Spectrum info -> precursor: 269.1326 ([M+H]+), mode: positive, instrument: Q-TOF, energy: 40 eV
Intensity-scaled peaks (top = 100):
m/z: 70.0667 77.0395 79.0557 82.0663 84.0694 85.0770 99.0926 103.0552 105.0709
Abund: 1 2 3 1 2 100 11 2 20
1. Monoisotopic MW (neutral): 268.1245
2. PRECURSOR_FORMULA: C13H21N2O2S+
3. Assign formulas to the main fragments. 105.0709 C8H9+; 99.0926 C5H11N2+; 85.0770 C4H9N2+
4. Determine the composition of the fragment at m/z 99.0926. C5H11N2+
5. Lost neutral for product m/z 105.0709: C5H12N2O2S
6. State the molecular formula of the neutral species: C13H20N2O2S
7. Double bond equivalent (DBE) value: 5
8. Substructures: secondary amine, sulfonamide, benzene ring, piperazine
9. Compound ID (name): 1-(3,4-dimethylbenzenesulfonyl)-3-methylpiperazine
10. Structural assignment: Cc1ccc(S(=O)(=O)N2CCNC(C)C2)cc1C
